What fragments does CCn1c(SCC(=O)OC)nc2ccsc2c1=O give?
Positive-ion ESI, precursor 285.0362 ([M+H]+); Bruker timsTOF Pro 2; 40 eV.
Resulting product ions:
138.002 [100]  150.997 [18](C6H3N2OS+)  196.985 [14](C7H5N2OS2+)  179.028 [8](C8H7N2OS+)  110.006 [6]  224.979 [6](C8H5N2O2S2+)  139.997 [5]
Ion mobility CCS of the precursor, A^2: 156.3
